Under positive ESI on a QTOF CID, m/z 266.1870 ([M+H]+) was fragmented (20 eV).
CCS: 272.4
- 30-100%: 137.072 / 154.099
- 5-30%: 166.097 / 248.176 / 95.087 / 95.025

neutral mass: 265.1790
formula: C14H23N3O2
fragments: 248.176 C14H22N3O+; 166.097 C8H12N3O+; 154.099 C7H12N3O+; 137.072 C7H9N2O+; 95.087 C7H11+
neutral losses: H2O (water) to 248.176
name: N-[(1-hydroxy-2-methylcyclopentyl)methyl]-1-(propan-2-yl)-1H-pyrazole-3-carboxamide
smiles: CC(C)n1ccc(C(=O)NCC2(O)CCCC2C)n1
